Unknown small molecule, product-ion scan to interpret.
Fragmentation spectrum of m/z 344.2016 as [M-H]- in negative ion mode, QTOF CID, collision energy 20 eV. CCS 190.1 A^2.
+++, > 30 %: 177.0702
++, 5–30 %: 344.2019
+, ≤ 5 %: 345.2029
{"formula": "C16H31N3O3S", "smiles": "C1CC(CS(N)(=O)=O)CCN1C(=O)NC(C)CC1CCCCC1"}
